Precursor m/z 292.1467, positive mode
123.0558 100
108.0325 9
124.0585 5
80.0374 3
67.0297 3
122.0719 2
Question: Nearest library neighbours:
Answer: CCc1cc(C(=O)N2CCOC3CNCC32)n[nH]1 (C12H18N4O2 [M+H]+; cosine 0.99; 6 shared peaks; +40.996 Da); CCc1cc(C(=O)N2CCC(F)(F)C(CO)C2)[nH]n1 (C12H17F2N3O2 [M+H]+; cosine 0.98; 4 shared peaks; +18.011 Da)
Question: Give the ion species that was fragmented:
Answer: [M+H]+
Question: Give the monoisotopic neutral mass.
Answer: 291.1383
Question: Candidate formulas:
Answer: C10H21F4N3S (+0.7 ppm), C16H22NO2P (+2.1 ppm), C15H18FN3O2 (+3.8 ppm), C10H18F5N3O (+8.3 ppm), C10H16F3N7 (-8.6 ppm); 21 CHNOPSFCl formulas within 10 ppm
Question: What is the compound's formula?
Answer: C15H18FN3O2
Question: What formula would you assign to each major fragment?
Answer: 123.0558 C6H7N2O+
Question: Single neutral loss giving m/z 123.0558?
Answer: C9H12FNO
Question: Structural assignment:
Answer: CCc1cc(C(=O)NCC(C)Oc2cccc(F)c2)[nH]n1
Question: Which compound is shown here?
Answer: 3-ethyl-N-[2-(3-fluorophenoxy)propyl]-1H-pyrazole-5-carboxamide
Question: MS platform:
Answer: Bruker timsTOF Pro 2
Question: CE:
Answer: 60 eV
Question: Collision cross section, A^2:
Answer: 171.2
